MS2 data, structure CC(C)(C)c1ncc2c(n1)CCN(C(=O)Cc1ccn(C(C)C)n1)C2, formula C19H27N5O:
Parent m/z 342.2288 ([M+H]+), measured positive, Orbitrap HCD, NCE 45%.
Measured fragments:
strong (>30%): 81.0443 [C4H5N2+] 123.0912 [C7H11N2+] 134.0960 [C9H12N+] 158.0959 [C11H12N+] 163.1227 [C10H15N2+] 175.1228 [C11H15N2+] 192.1492 [C11H18N3+]
medium (5-30%): 82.0650 [C5H8N+] 93.0697 109.0392 [C5H5N2O+] 109.0758 [C6H9N2+] 151.0860 [C8H11N2O+] 160.0991 [C10H12N2+] 172.0748
